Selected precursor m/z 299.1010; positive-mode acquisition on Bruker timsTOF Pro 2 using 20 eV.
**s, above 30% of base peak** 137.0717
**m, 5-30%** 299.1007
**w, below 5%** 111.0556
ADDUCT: [M+H]+
CANDIDATE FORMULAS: C9H16F6N2S (-0.4 ppm), C14H13F3N2O2 (+2.7 ppm), C19H16ClF (+4.3 ppm); 45 CHNOPSFCl formulas within 10 ppm
FORMULA: C14H13F3N2O2
PRECURSOR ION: C14H14F3N2O2+
SMILES: Cc1cnn(CCOc2ccc(C(F)(F)F)cc2)c(=O)c1
NAME: 5-methyl-2-{2-[4-(trifluoromethyl)phenoxy]ethyl}-2,3-dihydropyridazin-3-one
